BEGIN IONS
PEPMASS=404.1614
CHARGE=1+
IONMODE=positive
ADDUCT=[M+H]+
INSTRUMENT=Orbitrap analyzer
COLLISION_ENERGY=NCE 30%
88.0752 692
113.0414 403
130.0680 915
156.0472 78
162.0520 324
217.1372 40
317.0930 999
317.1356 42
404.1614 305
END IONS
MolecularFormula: C18H24F3N3O2S
Assign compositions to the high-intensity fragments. 317.0930 C14H16F3N2OS+, 162.0520 C7H7F3N+, 130.0680 C6H12NS+, 113.0414 C6H9S+, 88.0752 C4H10NO+
Which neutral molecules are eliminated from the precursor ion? C4H9NO (morpholine) to 317.0930
Report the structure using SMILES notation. O=C(NCC1(N2CCOCC2)CCSCC1)Nc1ccccc1C(F)(F)F
